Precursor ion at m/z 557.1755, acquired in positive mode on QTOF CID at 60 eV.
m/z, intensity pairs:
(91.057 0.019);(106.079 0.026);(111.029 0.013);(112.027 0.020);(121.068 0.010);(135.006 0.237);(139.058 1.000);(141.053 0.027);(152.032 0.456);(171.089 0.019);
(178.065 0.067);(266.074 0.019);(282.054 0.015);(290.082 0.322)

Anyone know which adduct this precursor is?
[2M+Na]+
Elemental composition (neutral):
C13H17NO3S
Annotation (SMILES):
C(=O)(O)C1CC1C(=O)NC(C)c1cc(C)sc1C
